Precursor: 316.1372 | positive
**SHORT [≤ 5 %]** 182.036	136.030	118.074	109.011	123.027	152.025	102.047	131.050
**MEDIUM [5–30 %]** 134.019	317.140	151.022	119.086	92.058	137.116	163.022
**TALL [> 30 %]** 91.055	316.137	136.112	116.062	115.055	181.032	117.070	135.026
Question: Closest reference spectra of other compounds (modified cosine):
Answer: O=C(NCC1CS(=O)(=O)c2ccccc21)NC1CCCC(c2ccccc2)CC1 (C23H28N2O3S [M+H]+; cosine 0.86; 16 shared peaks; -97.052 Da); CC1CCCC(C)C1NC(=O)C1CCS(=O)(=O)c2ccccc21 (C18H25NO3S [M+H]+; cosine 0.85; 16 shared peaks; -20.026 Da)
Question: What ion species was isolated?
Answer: [M+H]+
Question: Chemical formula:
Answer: C18H21NO2S
Question: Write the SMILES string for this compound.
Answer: O=S1(=O)CCC(NCCCc2ccccc2)c2ccccc21
Question: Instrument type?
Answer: Bruker timsTOF Pro 2
Question: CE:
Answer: 20/40/60 eV combined
Question: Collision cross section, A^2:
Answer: 169.1
